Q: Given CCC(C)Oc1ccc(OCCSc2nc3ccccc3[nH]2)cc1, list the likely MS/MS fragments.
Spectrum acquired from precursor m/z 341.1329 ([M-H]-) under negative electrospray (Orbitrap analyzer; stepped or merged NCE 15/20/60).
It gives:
108.0213 100
117.0457 5
149.0177 28
165.0912 42
175.0326 65
341.1320 13
